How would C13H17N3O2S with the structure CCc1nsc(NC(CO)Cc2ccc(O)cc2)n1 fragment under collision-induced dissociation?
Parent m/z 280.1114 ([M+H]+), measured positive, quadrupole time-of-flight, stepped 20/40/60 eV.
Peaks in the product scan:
75.001 (3), 77.039 (15, C6H5+), 79.055 (3, C6H7+), 88.022 (4), 107.050 (100, C7H7O+), 121.066 (3, C8H9O+), 130.044 (10, C4H8N3S+), 262.101 (3, C13H16N3OS+), 280.112 (36, C13H18N3O2S+)
CCS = 163.0
